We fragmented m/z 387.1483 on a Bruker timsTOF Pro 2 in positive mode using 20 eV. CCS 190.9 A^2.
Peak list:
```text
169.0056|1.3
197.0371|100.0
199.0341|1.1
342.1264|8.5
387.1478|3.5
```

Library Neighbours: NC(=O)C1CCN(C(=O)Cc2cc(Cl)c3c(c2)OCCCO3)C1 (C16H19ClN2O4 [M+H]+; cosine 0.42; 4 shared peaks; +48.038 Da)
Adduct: [M+H]+
Formula: C21H23ClN2O3
Precursor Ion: C21H24ClN2O3+
Smiles: CC1CC(C(N)=O)c2ccccc2N1Cc1cc(Cl)c2c(c1)OCCCO2
